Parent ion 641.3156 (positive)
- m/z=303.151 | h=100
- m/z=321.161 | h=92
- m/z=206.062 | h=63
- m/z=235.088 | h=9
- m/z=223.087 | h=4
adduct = [2M+H]+
formula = C17H21FN2O3
smiles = CC1(O)CCN(C(=O)c2cc(N3CCCC3=O)ccc2F)CC1
instrument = Bruker timsTOF Pro 2
collision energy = 20/40/60 eV combined
ccs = 243.0
